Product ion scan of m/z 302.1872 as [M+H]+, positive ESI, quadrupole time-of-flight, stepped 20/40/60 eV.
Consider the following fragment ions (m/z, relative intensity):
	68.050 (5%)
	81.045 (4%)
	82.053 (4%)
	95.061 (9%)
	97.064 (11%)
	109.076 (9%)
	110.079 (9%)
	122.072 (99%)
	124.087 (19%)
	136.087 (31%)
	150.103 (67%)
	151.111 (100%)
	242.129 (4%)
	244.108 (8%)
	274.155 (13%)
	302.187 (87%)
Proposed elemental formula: C17H23N3O2. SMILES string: CCc1ccc(OCc2nnc(C3CCC3)n2C)c(OC)c1.
